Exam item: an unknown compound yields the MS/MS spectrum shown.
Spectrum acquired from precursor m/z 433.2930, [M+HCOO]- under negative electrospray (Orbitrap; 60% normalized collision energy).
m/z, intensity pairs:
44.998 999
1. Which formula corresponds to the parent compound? C21H36N6O
2. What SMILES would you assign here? CN(C)CCN1CCC(NC(=O)NCC2CCN(c3ccncc3)CC2)CC1
